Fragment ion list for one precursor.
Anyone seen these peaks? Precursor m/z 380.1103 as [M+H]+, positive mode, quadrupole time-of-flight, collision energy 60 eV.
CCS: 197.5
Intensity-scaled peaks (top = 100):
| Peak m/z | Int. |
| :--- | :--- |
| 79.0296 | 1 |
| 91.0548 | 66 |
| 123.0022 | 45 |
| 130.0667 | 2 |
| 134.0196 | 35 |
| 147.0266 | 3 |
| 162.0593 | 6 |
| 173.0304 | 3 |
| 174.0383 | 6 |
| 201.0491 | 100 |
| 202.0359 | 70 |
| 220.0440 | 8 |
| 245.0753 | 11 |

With [M+H]+ as the ion type, we get M = 380.1103 - 1.0073 = 379.1030.
Taking C17H21N3O3S2 from the 133 candidates at 10 ppm (+1.6 ppm error, RDBE 9).
Given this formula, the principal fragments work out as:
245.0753 C13H13N2OS+, loss of C4H9NO2S
201.0491 C11H9N2S+, loss of C6H13NO3S
174.0383 C10H8NS+, loss of C7H14N2O3S
162.0593 C6H12NO2S+, loss of C11H10N2OS
123.0022 C5H3N2S+, loss of C12H19NO3S
91.0548 C7H7+, loss of C10H15N3O3S2; benzyl/tropylium
Observed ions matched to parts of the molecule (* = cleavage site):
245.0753 *CCNC(=O)c1csc(Cc2ccccc2)n1
174.0383 *c1csc(Cc2ccccc2)n1
162.0593 *CCN1CCS(=O)(=O)CC1
91.0548 *Cc1ccccc1
Best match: O=C(NCCN1CCS(=O)(=O)CC1)c1csc(Cc2ccccc2)n1 [C17H21N3O3S2]
